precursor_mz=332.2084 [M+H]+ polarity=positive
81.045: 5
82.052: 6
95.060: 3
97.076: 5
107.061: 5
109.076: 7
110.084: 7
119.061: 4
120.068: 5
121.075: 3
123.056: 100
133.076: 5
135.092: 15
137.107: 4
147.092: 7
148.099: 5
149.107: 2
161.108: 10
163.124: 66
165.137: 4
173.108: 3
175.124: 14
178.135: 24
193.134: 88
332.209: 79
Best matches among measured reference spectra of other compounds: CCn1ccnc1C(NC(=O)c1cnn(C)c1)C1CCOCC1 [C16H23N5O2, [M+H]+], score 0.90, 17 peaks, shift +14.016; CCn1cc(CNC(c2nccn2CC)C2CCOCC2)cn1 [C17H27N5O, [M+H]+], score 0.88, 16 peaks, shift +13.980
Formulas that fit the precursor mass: C17H25N5O2 (+0.9 ppm), C17H33NOS2 (+2.3 ppm), C16H29NO6 (+4.9 ppm); 16 CHNOPSFCl formulas within 10 ppm
What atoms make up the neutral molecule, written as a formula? C17H25N5O2
What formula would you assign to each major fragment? 193.134 C11H17N2O+; 163.124 C10H15N2+; 123.056 C6H7N2O+
Structure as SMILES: CCn1ccnc1C(NC(=O)c1cn(C)nc1C)C1CCOCC1
Instrument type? Bruker timsTOF Pro 2
Energy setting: 20/40/60 eV combined
CCS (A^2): 183.9
